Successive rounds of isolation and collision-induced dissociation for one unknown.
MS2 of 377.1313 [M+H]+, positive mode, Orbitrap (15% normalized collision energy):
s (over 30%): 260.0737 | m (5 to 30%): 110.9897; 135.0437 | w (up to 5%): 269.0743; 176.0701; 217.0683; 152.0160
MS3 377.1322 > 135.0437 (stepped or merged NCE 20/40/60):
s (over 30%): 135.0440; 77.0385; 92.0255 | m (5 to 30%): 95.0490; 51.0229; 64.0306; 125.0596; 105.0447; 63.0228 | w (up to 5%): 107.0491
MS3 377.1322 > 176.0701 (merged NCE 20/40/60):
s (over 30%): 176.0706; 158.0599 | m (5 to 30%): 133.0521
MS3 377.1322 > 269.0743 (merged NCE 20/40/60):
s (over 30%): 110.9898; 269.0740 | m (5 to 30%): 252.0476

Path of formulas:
C22H21N2O2S+ -(C12H11NS)-> C10H10NO2+
C22H21N2O2S+ -(C7H8O)-> C15H13N2OS+
From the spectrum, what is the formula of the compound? C22H20N2O2S. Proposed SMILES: COc1ccc(C(CNC(=O)c2cccs2)c2c[nH]c3ccccc23)cc1.
